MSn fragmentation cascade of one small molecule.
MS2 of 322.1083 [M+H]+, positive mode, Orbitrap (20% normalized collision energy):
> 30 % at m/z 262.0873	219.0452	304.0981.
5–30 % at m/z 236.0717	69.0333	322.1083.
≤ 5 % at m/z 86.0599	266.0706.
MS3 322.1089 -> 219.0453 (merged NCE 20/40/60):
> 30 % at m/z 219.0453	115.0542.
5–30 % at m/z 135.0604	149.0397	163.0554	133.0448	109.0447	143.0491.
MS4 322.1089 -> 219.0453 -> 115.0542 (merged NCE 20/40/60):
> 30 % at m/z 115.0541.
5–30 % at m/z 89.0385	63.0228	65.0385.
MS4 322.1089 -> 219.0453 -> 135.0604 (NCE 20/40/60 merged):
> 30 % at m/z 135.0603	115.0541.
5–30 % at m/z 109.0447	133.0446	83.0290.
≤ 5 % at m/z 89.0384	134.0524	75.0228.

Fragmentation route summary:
C16H17FNO5+ -(C4H9NO2)-> C12H8FO3+
What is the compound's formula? C16H16FNO5. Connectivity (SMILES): Fc1ccc(OCc2ccc(C(=O)NC(C)CC(=O)O)o2)cc1. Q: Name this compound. 3-({5-[(4-fluorophenoxy)methyl]furan-2-yl}formamido)butanoic acid.
